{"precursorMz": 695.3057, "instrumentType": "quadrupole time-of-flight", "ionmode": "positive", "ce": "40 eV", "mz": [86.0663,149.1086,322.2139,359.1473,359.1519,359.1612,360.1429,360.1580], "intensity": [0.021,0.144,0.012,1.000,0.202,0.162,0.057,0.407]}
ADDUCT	[2M+Na]+
FORMULA	C19H20N4O2
SMILES	Cc1ccccc1Cc1nnc(CNc2cc(C(N)=O)ccc2C)o1
